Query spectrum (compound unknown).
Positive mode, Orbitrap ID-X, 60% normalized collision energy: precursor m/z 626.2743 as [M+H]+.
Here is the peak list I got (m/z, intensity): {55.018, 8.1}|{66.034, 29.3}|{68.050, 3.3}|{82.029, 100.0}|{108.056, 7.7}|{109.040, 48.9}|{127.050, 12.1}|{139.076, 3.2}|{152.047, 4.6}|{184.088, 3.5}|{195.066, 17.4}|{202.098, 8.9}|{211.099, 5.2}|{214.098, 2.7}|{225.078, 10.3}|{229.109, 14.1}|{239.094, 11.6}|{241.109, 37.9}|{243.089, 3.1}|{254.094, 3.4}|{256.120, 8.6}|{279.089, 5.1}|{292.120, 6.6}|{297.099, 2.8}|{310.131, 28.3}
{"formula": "C33H35N7O6", "groups": "amide; methoxy; aniline nitrogen; benzene ring; pyrimidine", "smiles": "C=CC(=O)Nc1cc(Nc2ncc(C(=O)Nc3cc(NC(=O)c4cc(OC)c(OC)c(OC)c4)ccc3C)c(NC)n2)ccc1C", "name": "CHMFL-BMX-078"}
